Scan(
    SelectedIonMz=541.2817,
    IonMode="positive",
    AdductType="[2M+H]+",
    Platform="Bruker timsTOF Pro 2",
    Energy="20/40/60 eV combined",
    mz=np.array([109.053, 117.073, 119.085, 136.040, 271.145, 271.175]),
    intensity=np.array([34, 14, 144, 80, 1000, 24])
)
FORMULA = C16H18N2O2
PRECURSOR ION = C32H37N4O4+
FRAGMENTS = 271.145 C16H19N2O2+, 136.040 C7H6NO2+, 119.085 C9H11+
GROUPS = amide, benzene ring, pyridine
SMILES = Cc1ccccc1CCNC(=O)c1ccn(C)c(=O)c1
